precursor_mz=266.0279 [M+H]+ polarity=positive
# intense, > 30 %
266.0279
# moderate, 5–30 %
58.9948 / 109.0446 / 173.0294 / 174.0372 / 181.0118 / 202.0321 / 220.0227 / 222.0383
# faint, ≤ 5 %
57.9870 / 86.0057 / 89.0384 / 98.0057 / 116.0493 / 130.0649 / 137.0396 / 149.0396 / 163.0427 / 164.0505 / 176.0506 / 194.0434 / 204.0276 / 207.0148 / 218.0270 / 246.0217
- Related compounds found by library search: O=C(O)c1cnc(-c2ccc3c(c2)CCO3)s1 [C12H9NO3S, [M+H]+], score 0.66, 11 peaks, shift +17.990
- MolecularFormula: C12H8FNO3S
- Which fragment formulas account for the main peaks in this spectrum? 222.0383 C11H9FNOS+, 220.0227 C11H7FNOS+, 218.0270 C11H8NO2S+, 202.0321 C11H8NOS+, 174.0372 C10H8NS+, 173.0294 C10H7NS+, 109.0446 C7H6F+
- Proposed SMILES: O=C(O)c1cnc(C=Cc2ccc(O)c(F)c2)s1
- What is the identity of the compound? 2-[2-(3-fluoro-4-hydroxyphenyl)ethenyl]-1,3-thiazole-5-carboxylic acid
- Instrument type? Orbitrap ID-X
- Energy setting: stepped or merged NCE 20/45/60
